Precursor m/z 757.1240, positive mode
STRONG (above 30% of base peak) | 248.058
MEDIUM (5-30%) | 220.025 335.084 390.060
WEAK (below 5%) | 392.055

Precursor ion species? [2M+Na]+
Exact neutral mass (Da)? 367.0660
Molecular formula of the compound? C15H17N3O4S2
MS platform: Bruker timsTOF Pro 2
Collision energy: 60 eV
CCS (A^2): 257.7
